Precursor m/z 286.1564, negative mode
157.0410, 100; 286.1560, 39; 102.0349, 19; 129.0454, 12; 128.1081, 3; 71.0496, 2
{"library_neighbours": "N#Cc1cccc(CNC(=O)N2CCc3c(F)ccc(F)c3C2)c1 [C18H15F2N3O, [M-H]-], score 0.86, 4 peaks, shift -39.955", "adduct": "[M-H]-", "neutral_mass": "287.1634", "formula": "C16H21N3O2", "precursor_ion": "C16H20N3O2-", "fragments": "157.0410 C9H5N2O-, 129.0454 C8H5N2-, 102.0349 C7H4N-", "smiles": "CCC1(C)CN(C(=O)NCc2ccc(C#N)cc2)CCO1", "instrument": "Bruker timsTOF Pro 2", "collision_energy": "20/40/60 eV combined", "ccs": "174.5"}
